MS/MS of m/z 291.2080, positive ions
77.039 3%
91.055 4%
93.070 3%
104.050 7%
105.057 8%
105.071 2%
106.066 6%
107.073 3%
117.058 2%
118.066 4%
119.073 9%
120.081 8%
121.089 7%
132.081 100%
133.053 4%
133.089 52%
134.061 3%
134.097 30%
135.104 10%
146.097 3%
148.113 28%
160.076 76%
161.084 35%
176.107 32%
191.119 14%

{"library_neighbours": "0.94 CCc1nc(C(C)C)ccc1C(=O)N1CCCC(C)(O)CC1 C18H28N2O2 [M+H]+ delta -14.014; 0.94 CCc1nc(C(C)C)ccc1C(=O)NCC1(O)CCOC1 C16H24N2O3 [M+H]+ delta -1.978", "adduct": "[M+H]+", "formula": "C17H26N2O2", "fragments": "160.076 C10H10NO+; 133.089 C9H11N+; 132.081 C9H10N+", "smiles": "CCc1nc(C(C)C)ccc1C(=O)N(C)CC1(CO)CC1", "instrument": "Bruker timsTOF Pro 2", "collision_energy": "60 eV"}
